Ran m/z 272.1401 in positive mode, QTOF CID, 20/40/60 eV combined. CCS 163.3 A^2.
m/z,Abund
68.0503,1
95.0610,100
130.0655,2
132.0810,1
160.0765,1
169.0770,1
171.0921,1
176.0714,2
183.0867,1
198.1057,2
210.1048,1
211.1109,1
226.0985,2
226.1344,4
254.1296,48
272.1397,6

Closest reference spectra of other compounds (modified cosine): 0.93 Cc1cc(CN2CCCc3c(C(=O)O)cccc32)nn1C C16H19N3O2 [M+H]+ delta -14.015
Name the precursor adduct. [M+H]+
Molecular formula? C15H17N3O2
Which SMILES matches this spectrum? Cn1ccc(CN2CCCc3c(C(=O)O)cccc32)n1
